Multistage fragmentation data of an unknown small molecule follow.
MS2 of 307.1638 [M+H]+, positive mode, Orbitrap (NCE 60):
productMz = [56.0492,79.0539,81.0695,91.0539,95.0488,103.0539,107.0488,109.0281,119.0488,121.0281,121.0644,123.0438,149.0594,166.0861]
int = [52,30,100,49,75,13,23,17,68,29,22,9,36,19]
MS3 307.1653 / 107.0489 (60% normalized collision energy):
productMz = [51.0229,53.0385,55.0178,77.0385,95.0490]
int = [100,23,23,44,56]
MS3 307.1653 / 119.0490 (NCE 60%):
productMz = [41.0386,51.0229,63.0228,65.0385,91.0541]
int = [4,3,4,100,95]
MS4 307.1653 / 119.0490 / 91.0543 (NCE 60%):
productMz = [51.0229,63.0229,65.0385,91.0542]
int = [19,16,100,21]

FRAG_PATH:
C16H23N2O4+, minus C9H16N2O3 gives C7H7O+
C16H23N2O4+, minus C8H16N2O3 gives C8H7O+, minus CO gives C7H7+
{"formula": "C16H22N2O4", "smiles": "O=C(NCC1COc2ccccc2O1)NC1CCC(O)CC1"}
